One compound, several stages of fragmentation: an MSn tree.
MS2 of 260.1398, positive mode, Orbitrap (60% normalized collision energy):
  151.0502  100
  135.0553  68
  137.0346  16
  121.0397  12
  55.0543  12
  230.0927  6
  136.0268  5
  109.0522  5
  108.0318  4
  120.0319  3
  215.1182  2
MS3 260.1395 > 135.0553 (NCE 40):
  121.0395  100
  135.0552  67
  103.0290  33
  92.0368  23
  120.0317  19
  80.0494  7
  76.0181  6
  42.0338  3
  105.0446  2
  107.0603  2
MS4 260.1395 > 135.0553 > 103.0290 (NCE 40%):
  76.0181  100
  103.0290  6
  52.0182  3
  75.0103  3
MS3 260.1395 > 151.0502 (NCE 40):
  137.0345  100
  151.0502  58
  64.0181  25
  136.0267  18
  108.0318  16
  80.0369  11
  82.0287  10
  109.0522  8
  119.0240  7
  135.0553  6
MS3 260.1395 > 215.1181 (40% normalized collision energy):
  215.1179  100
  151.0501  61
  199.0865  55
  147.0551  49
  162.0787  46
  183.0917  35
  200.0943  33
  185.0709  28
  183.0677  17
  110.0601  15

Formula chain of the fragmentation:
C14H18N3O2+ -(C7H11NO)-> C7H7N2O+ -(CH4O)-> C6H3N2+
C14H18N3O2+ -(CH3NO)-> C13H15N2O+
1. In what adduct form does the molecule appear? [M+H]+
2. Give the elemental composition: C14H17N3O2
3. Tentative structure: COc1cc(-c2noc(C(C)(C)C3CC3)n2)ccn1
